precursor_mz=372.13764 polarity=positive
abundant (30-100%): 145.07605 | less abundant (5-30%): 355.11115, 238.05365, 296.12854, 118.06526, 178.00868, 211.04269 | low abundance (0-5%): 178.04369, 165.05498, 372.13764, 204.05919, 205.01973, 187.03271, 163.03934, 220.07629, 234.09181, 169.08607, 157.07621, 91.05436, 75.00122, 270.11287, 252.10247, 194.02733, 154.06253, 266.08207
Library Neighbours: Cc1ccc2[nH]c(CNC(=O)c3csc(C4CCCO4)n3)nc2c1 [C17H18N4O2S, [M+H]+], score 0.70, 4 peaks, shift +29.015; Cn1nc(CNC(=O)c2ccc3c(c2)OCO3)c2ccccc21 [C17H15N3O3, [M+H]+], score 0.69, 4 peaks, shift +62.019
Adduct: [M+H]+
Candidate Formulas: C19H21N3O3S (0.0 ppm), C10H23FN7O3PS (-0.3 ppm), C13H22N7O2PS (+2.8 ppm); 48 CHNOPSFCl formulas within 5 ppm
Formula: C19H21N3O3S
Neutral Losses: H3N (ammonia) to 355.11115
Class: Benzenoids > Phenol ethers > Anisoles
Smiles: COc1cc(C2CC(c3ccccc3)=NN2C(N)=S)cc(OC)c1OC
Instrument: Orbitrap ID-X
Collision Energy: merged NCE 20/30/60
